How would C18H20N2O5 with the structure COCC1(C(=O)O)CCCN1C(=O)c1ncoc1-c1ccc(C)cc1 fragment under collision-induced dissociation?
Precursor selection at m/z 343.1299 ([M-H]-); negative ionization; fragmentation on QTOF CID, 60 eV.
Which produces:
s > 30 % | 129.058,130.065 [C9H8N-],184.040 [C11H6NO2-]
m 5–30 % | 66.000 [C3NO-],80.051 [C5H6N-],116.050 [C8H6N-],128.049 [C9H6N-],140.050 [C10H6N-],158.061 [C10H8NO-],159.045,183.034 [C11H5NO2-],221.084
w ≤ 5 % | 82.067 [C5H8N-],91.054 [C7H7-]
Collision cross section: 183.2
